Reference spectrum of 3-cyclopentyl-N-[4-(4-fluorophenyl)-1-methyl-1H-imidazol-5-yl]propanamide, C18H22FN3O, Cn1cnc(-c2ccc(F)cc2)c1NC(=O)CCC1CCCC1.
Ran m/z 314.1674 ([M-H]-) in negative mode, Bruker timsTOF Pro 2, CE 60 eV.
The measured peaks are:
≤ 5 %: 177.0721,177.0565,174.0469,159.0365 | 5–30 %: 212.0618,201.0332 | > 30 %: 202.0427,176.0631,175.0556
Ion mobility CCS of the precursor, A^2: 178.7
